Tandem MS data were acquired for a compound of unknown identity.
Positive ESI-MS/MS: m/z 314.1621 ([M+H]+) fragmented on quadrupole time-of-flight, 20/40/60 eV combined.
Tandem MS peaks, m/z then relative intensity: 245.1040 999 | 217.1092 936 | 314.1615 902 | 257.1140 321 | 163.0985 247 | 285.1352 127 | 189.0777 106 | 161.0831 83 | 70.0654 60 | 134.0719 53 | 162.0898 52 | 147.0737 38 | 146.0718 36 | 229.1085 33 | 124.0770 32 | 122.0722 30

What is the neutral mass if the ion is [M+H]+? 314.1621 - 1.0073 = 313.1548 Da.
27 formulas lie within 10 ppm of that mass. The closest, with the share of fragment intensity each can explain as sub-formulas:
C14H24N3O3P -2.3 ppm, 89%
C16H19N5O2 +3.0 ppm, 100%
C15H23NO6 +7.3 ppm, 89%
Highest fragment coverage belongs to C16H19N5O2, which deviates by +3.0 ppm and has RDBE 10.
Fragment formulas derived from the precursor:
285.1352 C15H17N4O2+, loss of CH3N
245.1040 C12H13N4O2+, loss of C4H7N
217.1092 C11H13N4O+, loss of C5H7NO
189.0777 C9H9N4O+, loss of C7H11NO
163.0985 C8H11N4+, loss of C8H9NO2
161.0831 C8H9N4+, loss of C8H11NO2
70.0654 C4H8N+, loss of C12H12N4O2; pyrrolinium (proline/pyrrolidine immonium)
Observed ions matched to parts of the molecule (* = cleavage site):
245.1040 *C(=O)CC(*)C(=O)Nc1cnc2c(c1)c(C)nn2C
189.0777 *C(=O)Nc1cnc2c(c1)c(C)nn2C
163.0985 *Nc1cnc2c(c1)c(C)nn2C
161.0831 *Nc1cnc2c(c1)c(C)nn2C
Output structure Cc1nn(C)c2ncc(NC(=O)C3CC(=O)N(C4CC4)C3)cc12, formula C16H19N5O2.
